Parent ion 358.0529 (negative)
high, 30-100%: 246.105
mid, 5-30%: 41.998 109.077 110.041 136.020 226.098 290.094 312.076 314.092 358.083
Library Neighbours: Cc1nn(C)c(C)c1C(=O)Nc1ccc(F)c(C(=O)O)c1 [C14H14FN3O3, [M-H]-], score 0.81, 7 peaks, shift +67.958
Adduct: [M+Cl]-
Formula: C15H15ClFN3O2
Precursor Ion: C15H15Cl2FN3O2-
Fragments: 246.105 C13H13FN3O-; 41.998 CNO-
Diagnostic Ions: 41.998 = cyanate
Rdbe: 9
Groups: urea, benzene ring, aryl fluoride, aryl chloride
Smiles: c1(C2CC2NC(=O)NCc2cc(C)on2)ccc(Cl)c(F)c1
Instrument: Orbitrap ID-X, MSn scans merged into one pseudo-MS2
Collision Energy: NCE 15/20/40/60 merged
